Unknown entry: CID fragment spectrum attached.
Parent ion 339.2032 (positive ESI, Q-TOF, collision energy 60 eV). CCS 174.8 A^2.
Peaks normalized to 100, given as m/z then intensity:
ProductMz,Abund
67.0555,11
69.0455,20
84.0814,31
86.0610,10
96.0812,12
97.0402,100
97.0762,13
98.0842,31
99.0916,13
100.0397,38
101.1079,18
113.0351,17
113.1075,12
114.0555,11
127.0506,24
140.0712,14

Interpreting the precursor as [M+H]+ gives M = 339.2032 - 1.0073, i.e. 338.1959 Da.
Accurate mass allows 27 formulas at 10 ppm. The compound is C16H26N4O4 (+1.5 ppm, 6 rings plus double bonds).
Assign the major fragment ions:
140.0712 C7H10NO2+, loss of C9H17N3O2
127.0506 C5H7N2O2+, loss of C11H20N2O2
113.0351 C4H5N2O2+, loss of C12H22N2O2
101.1079 C5H13N2+, loss of C11H14N2O4
100.0397 C4H6NO2+, loss of C12H21N3O2
98.0842 C5H10N2+, loss of C11H17N2O4
97.0402 C4H5N2O+, loss of C12H22N2O3
84.0814 C5H10N+, loss of C11H17N3O4
69.0455 C3H5N2+, loss of C13H22N2O4
Portions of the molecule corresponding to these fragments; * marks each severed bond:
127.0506 *COCc1nc(C)no1
113.0351 *OCc1nc(C)no1
101.1079 *N1CCN(*)C(C)C1
98.0842 *N1CCN(*)C(C)C1
Candidate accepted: Cc1noc(COCC(=O)N2CCN(C3CCOCC3)CC2C)n1, C16H26N4O4.
